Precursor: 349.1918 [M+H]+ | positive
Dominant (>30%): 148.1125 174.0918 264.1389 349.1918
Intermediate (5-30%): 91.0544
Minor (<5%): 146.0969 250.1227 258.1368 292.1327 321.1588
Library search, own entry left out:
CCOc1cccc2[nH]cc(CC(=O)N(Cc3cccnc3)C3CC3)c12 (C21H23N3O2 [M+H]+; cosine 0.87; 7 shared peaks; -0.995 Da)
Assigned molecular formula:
C22H24N2O2
What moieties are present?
amide; benzene ring; indole
2D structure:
CCOc1cccc2[nH]cc(CC(=O)N(Cc3ccccc3)C3CC3)c12
Which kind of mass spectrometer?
Bruker timsTOF Pro 2
Collision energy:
20 eV
Collision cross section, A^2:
181.3
